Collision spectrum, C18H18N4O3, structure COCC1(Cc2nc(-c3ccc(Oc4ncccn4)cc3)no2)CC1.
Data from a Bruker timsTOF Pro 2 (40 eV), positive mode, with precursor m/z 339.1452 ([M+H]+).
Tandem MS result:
85.065:25 95.050:5 142.053:6 168.069:8 169.070:13 170.072:29 171.056:24 182.085:5 183.064:5 183.092:15 184.099:8 196.064:4 197.059:6 197.072:7 211.062:100 213.078:52 235.075:3 236.082:8 237.079:19 239.057:29
